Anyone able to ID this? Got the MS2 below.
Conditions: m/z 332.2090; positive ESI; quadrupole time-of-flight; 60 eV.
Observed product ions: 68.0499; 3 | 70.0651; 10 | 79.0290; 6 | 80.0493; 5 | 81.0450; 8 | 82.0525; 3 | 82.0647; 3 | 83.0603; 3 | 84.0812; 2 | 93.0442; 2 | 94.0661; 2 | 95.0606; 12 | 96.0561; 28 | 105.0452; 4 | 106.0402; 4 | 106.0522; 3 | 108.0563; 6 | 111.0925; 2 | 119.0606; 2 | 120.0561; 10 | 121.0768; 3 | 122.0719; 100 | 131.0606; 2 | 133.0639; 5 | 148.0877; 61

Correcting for [M+H]+, the parent compound comes out at 332.2090 - 1.0073 = 331.2017 Da.
Formula: C17H25N5O2, +2.7 ppm, RDBE 8 (one of 16 candidates at 10 ppm).
Sub-formulas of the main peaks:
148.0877 C8H10N3+, loss of C9H16N2O2
122.0719 C6H8N3+, loss of C11H18N2O2
120.0561 C6H6N3+, loss of C11H20N2O2
96.0561 C4H6N3+, loss of C13H20N2O2
95.0606 C5H7N2+, loss of C12H19N3O2
Here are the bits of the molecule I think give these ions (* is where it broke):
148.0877 *CCN(CC*)c1cccnn1
96.0561 *N(*)c1cccnn1
Formula C17H25N5O2 - structure c1ccnnc1N1CCN(C2CCN(C3CCOCC3)C2=O)CC1.
